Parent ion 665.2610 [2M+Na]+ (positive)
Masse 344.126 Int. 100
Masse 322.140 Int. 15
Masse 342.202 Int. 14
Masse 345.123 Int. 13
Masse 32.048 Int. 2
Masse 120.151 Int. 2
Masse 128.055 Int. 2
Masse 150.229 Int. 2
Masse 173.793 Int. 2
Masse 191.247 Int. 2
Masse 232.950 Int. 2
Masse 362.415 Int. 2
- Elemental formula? C13H19N7OS
- Molecular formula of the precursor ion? C26H38N14NaO2S2+
- Double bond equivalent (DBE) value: 8
- Functional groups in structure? amide; tertiary amine; piperidine
- Structure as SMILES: Cc1nnc(NC(=O)CN2CCCCC2Cn2cncn2)s1
- MS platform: Bruker timsTOF Pro 2
- CE: 40 eV
- CCS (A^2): 247.6
